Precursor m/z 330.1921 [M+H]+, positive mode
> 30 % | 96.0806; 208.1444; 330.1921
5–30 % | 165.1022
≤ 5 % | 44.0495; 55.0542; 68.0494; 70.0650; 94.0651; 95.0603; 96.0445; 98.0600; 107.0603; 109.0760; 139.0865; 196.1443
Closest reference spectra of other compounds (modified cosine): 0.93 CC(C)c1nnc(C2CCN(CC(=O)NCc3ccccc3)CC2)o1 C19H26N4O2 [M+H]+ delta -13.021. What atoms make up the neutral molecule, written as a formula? C17H23N5O2. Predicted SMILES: CC(C)c1nnc(C2CCN(CC(=O)Nc3cccnc3)CC2)o1. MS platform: Orbitrap ID-X. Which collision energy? stepped or merged NCE 20/45/60.
